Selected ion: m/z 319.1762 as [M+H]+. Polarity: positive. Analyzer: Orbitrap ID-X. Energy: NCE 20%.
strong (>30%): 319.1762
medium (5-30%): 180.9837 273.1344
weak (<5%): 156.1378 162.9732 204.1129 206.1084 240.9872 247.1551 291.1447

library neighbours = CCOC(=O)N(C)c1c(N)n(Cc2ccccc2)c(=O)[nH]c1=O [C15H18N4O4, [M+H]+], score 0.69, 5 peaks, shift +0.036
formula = C16H22N4O3
smiles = CCOC(=O)N1CCN(c2ncc3c(n2)CC(C)CC3=O)CC1
name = ethyl 4-(7-methyl-5-oxo-5,6,7,8-tetrahydroquinazolin-2-yl)piperazine-1-carboxylate
